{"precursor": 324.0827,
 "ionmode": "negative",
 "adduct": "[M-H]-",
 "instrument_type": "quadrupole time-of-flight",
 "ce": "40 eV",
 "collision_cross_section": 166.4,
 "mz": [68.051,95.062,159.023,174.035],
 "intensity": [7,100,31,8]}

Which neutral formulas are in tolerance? C14H16FN3O3S (+1.0 ppm), C9H11F4N7O2 (-3.3 ppm), C12H21FNO4PS (-4.1 ppm), C12H13F2N7S (-6.6 ppm); 64 CHNOPSFCl formulas within 10 ppm. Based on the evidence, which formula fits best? C14H16FN3O3S. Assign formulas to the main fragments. 159.023 C5H7N2O2S-; 95.062 C5H7N2-. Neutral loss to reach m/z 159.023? C9H8FNO. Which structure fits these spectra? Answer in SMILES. Cc1cnn(C)c1S(=O)(=O)NC1c2ccc(F)cc2OC1C.
